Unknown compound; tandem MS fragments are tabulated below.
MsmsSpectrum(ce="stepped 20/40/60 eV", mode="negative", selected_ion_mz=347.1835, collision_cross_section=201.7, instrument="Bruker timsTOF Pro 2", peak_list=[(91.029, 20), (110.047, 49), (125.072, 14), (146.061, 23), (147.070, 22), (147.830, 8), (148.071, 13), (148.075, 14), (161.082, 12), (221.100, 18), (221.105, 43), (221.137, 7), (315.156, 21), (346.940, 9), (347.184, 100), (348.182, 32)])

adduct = [M-H]-
formula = C16H24N6O3
smiles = COC1CC(c2nc(C)n[nH]2)N(C(=O)COc2c(C)nn(C)c2C)C1
